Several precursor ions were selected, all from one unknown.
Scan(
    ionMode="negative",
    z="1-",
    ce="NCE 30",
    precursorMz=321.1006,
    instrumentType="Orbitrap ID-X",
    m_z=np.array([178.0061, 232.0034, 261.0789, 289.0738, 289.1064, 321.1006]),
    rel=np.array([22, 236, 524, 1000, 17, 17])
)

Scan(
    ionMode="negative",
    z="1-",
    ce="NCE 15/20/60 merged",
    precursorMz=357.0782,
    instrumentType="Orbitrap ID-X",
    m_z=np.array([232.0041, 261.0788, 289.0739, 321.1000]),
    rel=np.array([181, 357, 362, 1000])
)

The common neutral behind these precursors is 322.1079 from 321.1006 as [M-H]-; 322.1088 from 357.0782 as [M+Cl]-.
{"formula": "C16H19ClN2O3", "fragments": "from the [M+Cl]- precursor, 321.1000 C16H18ClN2O3-, 289.0739 C15H14ClN2O2-", "name": "METHYL 8-CHLORO-4-[(3-METHYLBUTYL)AMINO]-2-OXO-1,2-DIHYDROQUINOLINE-3-CARBOXYLATE", "smiles": "COC(=O)c1c(NCCC(C)C)c2cccc(Cl)c2[nH]c1=O"}
